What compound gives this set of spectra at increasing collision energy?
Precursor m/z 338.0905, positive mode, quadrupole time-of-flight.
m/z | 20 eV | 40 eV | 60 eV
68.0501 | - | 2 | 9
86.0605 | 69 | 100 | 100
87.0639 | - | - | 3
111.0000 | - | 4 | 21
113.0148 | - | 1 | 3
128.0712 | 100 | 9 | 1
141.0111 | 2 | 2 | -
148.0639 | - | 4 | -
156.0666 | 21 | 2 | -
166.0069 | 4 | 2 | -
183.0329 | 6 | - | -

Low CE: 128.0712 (C6H10NO2+) most intense. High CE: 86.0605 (C4H8NO+) most intense.
Question: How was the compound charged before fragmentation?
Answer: [M+H]+
Question: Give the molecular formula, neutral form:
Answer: C15H16ClN3O4
Question: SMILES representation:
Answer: CC(=O)N1CC(O)CC1c1nc(COc2ccc(Cl)cc2)no1
